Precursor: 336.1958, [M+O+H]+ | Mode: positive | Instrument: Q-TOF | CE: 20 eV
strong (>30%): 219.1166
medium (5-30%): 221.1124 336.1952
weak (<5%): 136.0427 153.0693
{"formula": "C14H29N3O3S", "precursor_ion": "C14H30N3O4S+", "smiles": "CCS(=O)(=O)NCCNC1CCCC1N1CCC(OC)C1"}
